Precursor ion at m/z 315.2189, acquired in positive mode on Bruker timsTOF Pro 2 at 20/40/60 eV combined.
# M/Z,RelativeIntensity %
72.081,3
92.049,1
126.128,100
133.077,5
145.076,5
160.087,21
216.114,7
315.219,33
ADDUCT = [M+H]+
NEUTRAL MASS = 314.2107
FORMULA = C18H26N4O
PRECURSOR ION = C18H27N4O+
SMILES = CC(C(=O)NCc1nc2ccccc2n1C)N1CCCCCC1
